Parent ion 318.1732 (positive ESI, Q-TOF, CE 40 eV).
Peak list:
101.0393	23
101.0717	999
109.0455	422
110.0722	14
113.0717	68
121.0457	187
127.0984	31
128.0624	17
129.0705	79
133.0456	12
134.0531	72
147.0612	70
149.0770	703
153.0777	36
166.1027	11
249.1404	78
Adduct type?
[M+H]+
Neutral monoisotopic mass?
317.1652
The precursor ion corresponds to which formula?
C16H21FN5O+
Major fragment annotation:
249.1404 C14H18FN2O+; 149.0770 C10H10F+; 147.0612 C10H8F+; 134.0531 C9H7F+; 121.0457 C8H6F+; 113.0717 C5H9N2O+; 109.0455 C7H6F+; 101.0717 C4H9N2O+
Which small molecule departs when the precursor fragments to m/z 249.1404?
C2H3N3
Formula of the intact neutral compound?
C16H20FN5O
Substructure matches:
urea; benzene ring; aryl fluoride
Q: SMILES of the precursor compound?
CC(Cn1cncn1)NC(=O)NCC1(c2cccc(F)c2)CC1
